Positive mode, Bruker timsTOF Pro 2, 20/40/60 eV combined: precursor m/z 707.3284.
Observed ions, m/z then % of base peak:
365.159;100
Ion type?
[2M+Na]+
Elemental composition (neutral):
C18H22N4O3
What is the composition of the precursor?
C36H44N8NaO6+
